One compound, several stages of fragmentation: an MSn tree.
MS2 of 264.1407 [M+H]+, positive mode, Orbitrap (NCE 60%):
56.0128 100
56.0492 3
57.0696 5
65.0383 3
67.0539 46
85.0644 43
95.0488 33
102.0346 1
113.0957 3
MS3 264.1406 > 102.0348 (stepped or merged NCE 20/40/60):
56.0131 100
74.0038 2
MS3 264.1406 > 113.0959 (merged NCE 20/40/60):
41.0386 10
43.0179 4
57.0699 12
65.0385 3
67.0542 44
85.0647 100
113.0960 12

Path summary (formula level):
C12H20F2NO3+ -(C8H15FO2)-> C4H5FNO+
C12H20F2NO3+ -(C5H7F2NO2)-> C7H13O+
Q: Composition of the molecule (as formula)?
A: C12H19F2NO3
Q: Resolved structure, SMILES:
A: CCOC1(C(=O)N2CC(OC(F)F)C2)CCCC1
